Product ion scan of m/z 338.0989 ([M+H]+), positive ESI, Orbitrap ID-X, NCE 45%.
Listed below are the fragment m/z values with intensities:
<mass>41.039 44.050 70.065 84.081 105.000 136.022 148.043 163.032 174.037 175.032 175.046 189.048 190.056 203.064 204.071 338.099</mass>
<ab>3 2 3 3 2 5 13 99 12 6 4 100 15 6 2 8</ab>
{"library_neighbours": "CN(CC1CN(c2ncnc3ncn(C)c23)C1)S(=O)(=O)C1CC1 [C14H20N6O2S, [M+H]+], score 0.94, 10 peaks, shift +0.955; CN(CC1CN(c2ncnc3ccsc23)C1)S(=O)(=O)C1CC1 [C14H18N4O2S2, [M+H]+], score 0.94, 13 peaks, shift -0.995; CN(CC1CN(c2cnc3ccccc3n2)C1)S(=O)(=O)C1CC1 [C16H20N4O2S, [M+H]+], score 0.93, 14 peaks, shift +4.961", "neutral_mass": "337.0919", "candidate_formulas": "C15H19N3O2S2 (-0.7 ppm), C12H23ClF3NS2 (+1.1 ppm), C7H21ClFN7OS2 (-1.6 ppm), C13H20ClNO7 (-3.6 ppm); 41 CHNOPSFCl formulas within 5 ppm", "formula": "C15H19N3O2S2", "smiles": "C1CC1S(=O)(=O)N(C)CC1CN(c2nc3ccccc3s2)C1", "name": "N-{[1-(1,3-benzothiazol-2-yl)azetidin-3-yl]methyl}-N-methylcyclopropanesulfonamide"}
